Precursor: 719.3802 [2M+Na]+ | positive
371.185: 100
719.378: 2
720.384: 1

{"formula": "C21H24N4O", "precursor_ion": "C42H48N8NaO2+", "rdbe": "12", "instrument": "Bruker timsTOF Pro 2", "collision_energy": "20/40/60 eV combined", "ccs": "262.5"}
